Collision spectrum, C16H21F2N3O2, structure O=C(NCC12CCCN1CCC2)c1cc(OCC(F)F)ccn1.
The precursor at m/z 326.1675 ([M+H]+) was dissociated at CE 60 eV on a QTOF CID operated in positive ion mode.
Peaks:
30-100%:
96.0811 [C6H10N+], 110.0967 [C7H12N+], 124.1124 [C8H14N+]
5-30%:
82.0656 [C5H8N+], 95.0861 [C7H11+], 122.0969 [C8H12N+], 158.0412 [C7H6F2NO+]
0-5%:
67.0551 [C5H7+], 70.0655 [C4H8N+], 79.0547 [C6H7+], 80.0500 [C5H6N+], 81.0578 [C5H7N+], 81.0704 [C6H9+], 83.0729 [C5H9N+], 94.0654 [C6H8N+], 96.0451, 108.0812 [C7H10N+], 109.0883 [C7H11N+], 167.1184 [C9H15N2O+]
Collision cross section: 178.6
